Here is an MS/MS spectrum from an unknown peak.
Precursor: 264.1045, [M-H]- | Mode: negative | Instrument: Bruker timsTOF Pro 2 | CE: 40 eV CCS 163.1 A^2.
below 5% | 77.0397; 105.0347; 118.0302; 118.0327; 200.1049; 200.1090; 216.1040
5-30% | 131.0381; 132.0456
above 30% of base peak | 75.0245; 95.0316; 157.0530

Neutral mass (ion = [M-H]-): 264.1045 + 1.0073 = 265.1118 Da.
Mass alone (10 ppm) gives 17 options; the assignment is C14H16FNO3, error +1.3 ppm, RDBE 7.
Identify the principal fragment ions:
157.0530 C10H7NO-, loss of C4H8FO2
132.0456 C8H6NO-, loss of C6H9FO2
131.0381 C8H5NO-, loss of C6H10FO2
95.0316 C6H4F-, loss of C8H11NO3
75.0245 C6H3-, loss of C8H12FNO3
Annotation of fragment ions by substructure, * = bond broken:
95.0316 *c1ccccc1F
75.0245 *c1ccccc1*
Everything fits 1-(2-fluorobenzamido)cyclohexane-1-carboxylic acid, C14H16FNO3, SMILES O=C(NC1(C(=O)O)CCCCC1)c1ccccc1F.
